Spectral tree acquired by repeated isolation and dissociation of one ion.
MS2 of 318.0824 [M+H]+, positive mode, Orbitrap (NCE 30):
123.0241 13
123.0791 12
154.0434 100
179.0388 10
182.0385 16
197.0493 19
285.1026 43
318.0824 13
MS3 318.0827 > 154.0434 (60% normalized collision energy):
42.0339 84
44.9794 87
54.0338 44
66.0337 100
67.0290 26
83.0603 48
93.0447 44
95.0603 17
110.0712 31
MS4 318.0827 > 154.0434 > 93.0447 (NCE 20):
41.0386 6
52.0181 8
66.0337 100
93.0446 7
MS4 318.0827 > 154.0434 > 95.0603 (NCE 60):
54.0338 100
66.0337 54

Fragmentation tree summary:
C14H13FN5OS+ -(C8H5FN2O)-> C6H8N3S+ -(CH3NS)-> C5H5N2+
C14H13FN5OS+ -(C8H5FN2O)-> C6H8N3S+ -(CHNS)-> C5H7N2+
What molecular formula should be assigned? C14H12FN5OS. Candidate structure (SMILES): Cc1cc(N)nc(SCc2nnc(-c3ccc(F)cc3)o2)n1.
